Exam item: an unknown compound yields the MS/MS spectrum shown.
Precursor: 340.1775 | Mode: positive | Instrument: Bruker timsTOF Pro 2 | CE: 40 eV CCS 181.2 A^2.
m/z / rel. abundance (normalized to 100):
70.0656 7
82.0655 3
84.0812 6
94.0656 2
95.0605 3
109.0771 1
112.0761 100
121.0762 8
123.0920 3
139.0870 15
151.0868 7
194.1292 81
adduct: [M+H]+
formula: C18H21N5O2
name: 2-[(4-methyl-1H-pyrazol-1-yl)methyl]-4-[(5-phenyl-1,3,4-oxadiazol-2-yl)methyl]morpholine
smiles: Cc1cnn(CC2CN(Cc3nnc(-c4ccccc4)o3)CCO2)c1
